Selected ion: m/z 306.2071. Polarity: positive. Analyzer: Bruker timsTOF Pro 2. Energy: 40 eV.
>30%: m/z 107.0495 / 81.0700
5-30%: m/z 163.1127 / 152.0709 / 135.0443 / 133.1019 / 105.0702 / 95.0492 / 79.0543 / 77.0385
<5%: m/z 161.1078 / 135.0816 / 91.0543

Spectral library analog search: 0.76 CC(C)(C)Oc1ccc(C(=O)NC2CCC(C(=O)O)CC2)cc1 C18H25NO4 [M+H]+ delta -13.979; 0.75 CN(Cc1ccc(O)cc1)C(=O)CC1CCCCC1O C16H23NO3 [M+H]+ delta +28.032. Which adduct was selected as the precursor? [M+H]+. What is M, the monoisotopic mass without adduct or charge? 305.1991. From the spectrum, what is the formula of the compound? C18H27NO3. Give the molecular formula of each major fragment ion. 163.1127 C11H15O+; 107.0495 C7H7O+; 81.0700 C6H9+; 79.0543 C6H7+; 77.0385 C6H5+. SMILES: C1(O)CCC(NC(=O)COc2ccc(C(C)(C)C)cc2)CC1. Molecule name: 2-(4-tert-butylphenoxy)-N-(4-hydroxycyclohexyl)acetamide.
